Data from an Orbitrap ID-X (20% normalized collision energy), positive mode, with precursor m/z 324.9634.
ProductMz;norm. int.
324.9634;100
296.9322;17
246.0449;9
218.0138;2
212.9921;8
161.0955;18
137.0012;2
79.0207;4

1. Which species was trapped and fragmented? [M+H]+
2. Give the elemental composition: C12H9BrN2O2S
3. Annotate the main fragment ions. 296.9322 C10H6BrN2O2S+, 246.0449 C12H10N2O2S+
4. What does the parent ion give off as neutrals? C2H4 (ethylene) to 296.9322, Br (a bromine radical) to 246.0449
5. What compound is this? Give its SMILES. CCOc1c(Br)ccc2c1sc1nc[nH]c(=O)c12
